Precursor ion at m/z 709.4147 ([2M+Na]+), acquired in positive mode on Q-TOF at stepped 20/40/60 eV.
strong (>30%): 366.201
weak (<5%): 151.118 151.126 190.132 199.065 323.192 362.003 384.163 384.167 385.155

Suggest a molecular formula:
C17H25N7O
Give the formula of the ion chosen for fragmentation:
C34H50N14NaO2+
What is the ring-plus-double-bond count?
9
Predicted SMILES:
CCc1nn(C)c(CC)c1CNC(=O)Nc1nn(C(C)C)cc1C#N
